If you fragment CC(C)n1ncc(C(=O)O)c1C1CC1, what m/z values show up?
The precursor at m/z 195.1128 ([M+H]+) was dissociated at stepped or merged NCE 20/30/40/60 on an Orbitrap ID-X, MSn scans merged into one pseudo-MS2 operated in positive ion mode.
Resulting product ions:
40.018 : 3
41.038 : 7 "C3H5+"
43.054 : 6 "C3H7+"
53.039 : 28
67.041 : 6
68.013 : 14
68.049 : 4
69.044 : 7 "C3H5N2+"
80.049 : 85
81.045 : 7 "C4H5N2+"
92.037 : 2 "C5H4N2+"
107.060 : 47 "C6H7N2+"
108.044 : 9
125.034 : 8 "C5H5N2O2+"
125.071 : 6 "C6H9N2O+"
127.050 : 2
135.055 : 96 "C7H7N2O+"
149.107 : 4 "C9H13N2+"
153.066 : 100 "C7H9N2O2+"
195.113 : 51 "C10H15N2O2+"
